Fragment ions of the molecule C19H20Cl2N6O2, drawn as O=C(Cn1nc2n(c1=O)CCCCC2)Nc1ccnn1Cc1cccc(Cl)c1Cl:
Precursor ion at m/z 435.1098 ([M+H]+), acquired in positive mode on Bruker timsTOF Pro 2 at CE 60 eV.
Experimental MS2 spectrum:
mz,intensity,formula
96.0812,163,
122.9999,110,C7H4Cl+
124.0073,45,C7H5Cl+
158.9770,999,C7H5Cl2+
166.0982,326,C8H12N3O+
CCS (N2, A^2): 200.7
